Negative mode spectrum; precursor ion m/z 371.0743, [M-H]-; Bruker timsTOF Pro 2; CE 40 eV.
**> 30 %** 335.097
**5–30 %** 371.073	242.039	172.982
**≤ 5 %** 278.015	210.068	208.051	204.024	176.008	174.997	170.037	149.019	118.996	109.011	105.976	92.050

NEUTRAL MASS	372.0812
CANDIDATE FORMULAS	C18H17ClN4OS (+1.1 ppm), C16H19ClFN2O3P (+2.7 ppm), C16H13FN6O2S (+3.0 ppm), C10H16Cl2F2N8O (+6.3 ppm); 159 CHNOPSFCl formulas within 10 ppm
FORMULA	C18H17ClN4OS
NEUTRAL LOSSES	ClH (hydrogen chloride) to 335.097
SMILES	O=C(c1c[nH]nc1-c1ccc(Cl)s1)N1CCC(Nc2ccccc2)C1
NAME	1-[3-(5-chlorothiophen-2-yl)-1H-pyrazole-4-carbonyl]-N-phenylpyrrolidin-3-amine
